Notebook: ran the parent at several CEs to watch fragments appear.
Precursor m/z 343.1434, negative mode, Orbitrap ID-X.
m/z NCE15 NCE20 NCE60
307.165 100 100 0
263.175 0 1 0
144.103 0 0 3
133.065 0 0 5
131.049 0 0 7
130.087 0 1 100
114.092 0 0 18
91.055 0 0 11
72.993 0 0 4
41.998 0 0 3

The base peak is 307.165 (C16H23N2O4-) when the collision energy is low and 130.087 (C6H12NO2-) when it is high.
How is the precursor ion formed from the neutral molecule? [M+Cl]-
Which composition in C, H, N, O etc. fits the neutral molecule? C16H24N2O4
Which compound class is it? Hybrid peptides
Proposed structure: C(C)(C)CC(NC(=O)C(O)C(N)Cc1ccccc1)C(=O)O
What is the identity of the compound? Bestatin
Which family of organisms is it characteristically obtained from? Streptomycetaceae
